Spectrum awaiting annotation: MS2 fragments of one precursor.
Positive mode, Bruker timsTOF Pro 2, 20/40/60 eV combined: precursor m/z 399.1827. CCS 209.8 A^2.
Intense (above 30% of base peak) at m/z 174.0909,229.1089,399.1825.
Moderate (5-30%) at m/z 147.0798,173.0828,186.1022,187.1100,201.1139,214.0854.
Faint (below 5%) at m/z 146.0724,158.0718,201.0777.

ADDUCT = [M+H]+
FORMULA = C24H22N4O2
SMILES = c1(NC(=O)C(C)Oc2ccc(-c3ccccc3)cc2)cccc(-c2nncn2C)c1
